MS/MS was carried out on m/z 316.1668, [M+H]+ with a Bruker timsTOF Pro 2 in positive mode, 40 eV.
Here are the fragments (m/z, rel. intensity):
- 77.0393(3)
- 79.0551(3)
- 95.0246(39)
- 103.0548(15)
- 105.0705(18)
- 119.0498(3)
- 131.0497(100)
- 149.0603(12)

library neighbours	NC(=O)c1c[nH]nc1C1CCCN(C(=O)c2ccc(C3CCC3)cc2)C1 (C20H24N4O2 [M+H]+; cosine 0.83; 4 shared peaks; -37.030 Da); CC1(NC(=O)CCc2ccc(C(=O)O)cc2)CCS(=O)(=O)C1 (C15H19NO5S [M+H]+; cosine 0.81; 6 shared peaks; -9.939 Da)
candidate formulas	C17H21N3O3 (+3.9 ppm), C15H18FN7 (-4.0 ppm), C14H25N3O3S (-6.8 ppm), C11H22N7O2P (+7.2 ppm), C14H22F5NO (-8.4 ppm); 33 CHNOPSFCl formulas within 10 ppm
formula	C17H21N3O3
fragments	149.0603 C9H9O2+, 131.0497 C9H7O+, 105.0705 C8H9+, 103.0548 C8H7+, 95.0246 C4H3N2O+, 79.0551 C6H7+, 77.0393 C6H5+
smiles	CC(C)(C)n1cc(C(=O)NCCc2ccc(C(=O)O)cc2)cn1
name	4-{2-[(1-tert-butyl-1H-pyrazol-4-yl)formamido]ethyl}benzoic acid
